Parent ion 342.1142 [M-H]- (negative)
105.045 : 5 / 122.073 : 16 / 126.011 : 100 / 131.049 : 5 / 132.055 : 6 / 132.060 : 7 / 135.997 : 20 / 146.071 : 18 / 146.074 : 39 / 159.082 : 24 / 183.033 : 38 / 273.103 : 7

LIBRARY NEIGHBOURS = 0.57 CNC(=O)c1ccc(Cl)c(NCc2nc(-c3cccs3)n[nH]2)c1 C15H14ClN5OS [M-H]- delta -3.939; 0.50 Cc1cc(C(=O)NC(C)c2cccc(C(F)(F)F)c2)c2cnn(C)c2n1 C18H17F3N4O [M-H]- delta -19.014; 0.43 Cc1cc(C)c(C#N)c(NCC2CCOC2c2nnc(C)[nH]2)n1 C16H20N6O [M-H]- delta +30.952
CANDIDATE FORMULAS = C13H19FN5O3P (+1.5 ppm), C14H21N3O5S (+3.7 ppm), C17H18ClN5O (+4.3 ppm), C11H19F2N3O7 (+6.9 ppm); 66 CHNOPSFCl formulas within 10 ppm
FORMULA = C17H18ClN5O
FRAGMENTS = 273.103 C16H11N5-; 183.033 C8H8ClN2O-; 146.071 C8H8N3-; 135.997 C7H3ClN-; 132.055 C7H6N3-; 126.011 C6H5ClN-
GROUPS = amide, aniline nitrogen, benzene ring, imidazole, pyrimidine, aryl chloride
SMILES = CNC(=O)c1cc(Cl)ccc1NCc1cn2c(C)cc(C)nc2n1
NAME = 5-chloro-2-[({5,7-dimethylimidazo[1,2-a]pyrimidin-2-yl}methyl)amino]-N-methylbenzamide
INSTRUMENT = Bruker timsTOF Pro 2
COLLISION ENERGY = 40 eV
CCS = 180.6
